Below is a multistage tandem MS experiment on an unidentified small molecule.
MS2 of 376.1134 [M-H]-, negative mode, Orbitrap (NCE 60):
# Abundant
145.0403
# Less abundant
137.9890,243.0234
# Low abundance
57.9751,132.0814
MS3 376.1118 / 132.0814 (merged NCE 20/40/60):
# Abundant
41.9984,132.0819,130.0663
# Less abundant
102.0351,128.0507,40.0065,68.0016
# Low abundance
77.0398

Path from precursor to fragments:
C21H18N3O2S-, minus C12H8N2O2S gives C9H10N-
formula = C21H19N3O2S
smiles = c1(C(=O)Nc2nc(CC(=O)N3CCCc4ccccc43)cs2)ccccc1
